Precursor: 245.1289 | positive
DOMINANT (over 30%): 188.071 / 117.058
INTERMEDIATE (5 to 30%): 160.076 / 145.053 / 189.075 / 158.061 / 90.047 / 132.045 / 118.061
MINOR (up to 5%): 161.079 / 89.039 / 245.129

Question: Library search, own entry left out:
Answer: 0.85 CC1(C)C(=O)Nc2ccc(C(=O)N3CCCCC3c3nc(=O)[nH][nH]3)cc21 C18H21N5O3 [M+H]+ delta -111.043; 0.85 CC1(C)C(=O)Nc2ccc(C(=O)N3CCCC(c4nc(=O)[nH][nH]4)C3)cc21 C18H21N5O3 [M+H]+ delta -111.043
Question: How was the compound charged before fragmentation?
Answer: [M+H]+
Question: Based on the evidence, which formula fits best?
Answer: C14H16N2O2
Question: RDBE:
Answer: 8
Question: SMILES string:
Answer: COc1ccc2nc(O)c(CNC3CC3)cc2c1
Question: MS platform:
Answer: Bruker timsTOF Pro 2
Question: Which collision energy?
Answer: 20/40/60 eV combined
Question: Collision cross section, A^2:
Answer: 155.1
